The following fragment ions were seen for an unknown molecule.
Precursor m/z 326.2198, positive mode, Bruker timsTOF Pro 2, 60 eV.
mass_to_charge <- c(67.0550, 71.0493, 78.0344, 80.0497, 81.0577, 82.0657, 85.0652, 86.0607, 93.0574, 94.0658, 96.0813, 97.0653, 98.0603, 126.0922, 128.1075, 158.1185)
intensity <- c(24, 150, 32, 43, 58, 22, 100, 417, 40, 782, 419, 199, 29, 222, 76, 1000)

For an [M+H]+ ion, the uncharged species has mass 326.2198 - 1.0073 = 325.2125 Da.
Tolerance 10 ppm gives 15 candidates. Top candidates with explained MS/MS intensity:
C12H28FN5O4 0.0 ppm, 73%
C15H27N5O3 +3.5 ppm, 100%
C9H28N9O2P +6.7 ppm, 76%
C20H27N3O -8.9 ppm, 72%
On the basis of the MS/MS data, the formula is C15H27N5O3 (+3.5 ppm; 5 rings and double bonds).
Key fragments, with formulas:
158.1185 C8H16NO2+, loss of C7H12N4O
128.1075 C7H14NO+, loss of C8H14N4O2
126.0922 C7H12NO+, loss of C8H16N4O2
97.0653 C6H9O+, loss of C9H19N5O2
96.0813 C6H10N+, loss of C9H18N4O3
94.0658 C6H8N+, loss of C9H20N4O3
86.0607 C4H8NO+, loss of C11H20N4O2
85.0652 C5H9O+, loss of C10H19N5O2
71.0493 C4H7O+, loss of C11H21N5O2
Fragments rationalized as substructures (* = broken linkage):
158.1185 *CN1CC(OC)CC1COC
97.0653 *CC1CCOCC1
85.0652 *C1CCOCC1
Note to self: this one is C1CC(Cn2nnnc2CN2CC(OC)CC2COC)CCO1, C15H27N5O3.
